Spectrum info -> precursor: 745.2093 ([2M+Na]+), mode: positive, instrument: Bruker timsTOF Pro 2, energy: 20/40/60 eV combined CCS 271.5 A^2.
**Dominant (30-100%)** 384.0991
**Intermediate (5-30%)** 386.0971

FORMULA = C17H19N3O4S
FRAGMENTS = 384.0991 C17H19N3NaO4S+
